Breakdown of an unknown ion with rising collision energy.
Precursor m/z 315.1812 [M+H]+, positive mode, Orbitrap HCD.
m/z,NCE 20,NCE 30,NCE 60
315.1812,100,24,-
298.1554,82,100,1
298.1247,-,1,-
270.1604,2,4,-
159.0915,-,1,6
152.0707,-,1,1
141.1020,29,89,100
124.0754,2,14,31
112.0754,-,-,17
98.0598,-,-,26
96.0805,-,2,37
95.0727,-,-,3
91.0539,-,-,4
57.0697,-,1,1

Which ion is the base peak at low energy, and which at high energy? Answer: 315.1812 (C17H23N4O2+) and 141.1020 (C7H13N2O+), respectively.
Fragments: 298.1554 C17H20N3O2+; 141.1020 C7H13N2O+; 124.0754 C7H10NO+; 112.0754 C6H10NO+; 98.0598 C5H8NO+; 96.0805 C6H10N+
Formula: C17H22N4O2
Smiles: NC(=O)C1CCN(CC(=O)N2N=CCC2c2ccccc2)CC1
